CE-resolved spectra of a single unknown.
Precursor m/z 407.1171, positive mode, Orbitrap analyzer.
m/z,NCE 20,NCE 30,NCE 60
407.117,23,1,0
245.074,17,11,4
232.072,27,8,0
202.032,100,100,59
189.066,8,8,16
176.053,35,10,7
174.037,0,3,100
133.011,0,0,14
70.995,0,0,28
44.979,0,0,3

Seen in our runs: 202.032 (C11H8NOS+) tops the low-energy scan, 174.037 (C10H8NS+) tops the high-energy scan.
1. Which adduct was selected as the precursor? [M+H]+
2. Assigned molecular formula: C21H18N4O3S
3. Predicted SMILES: Cc1nc(-c2ccccc2)sc1C(=O)NCCn1nc(-c2ccco2)ccc1=O
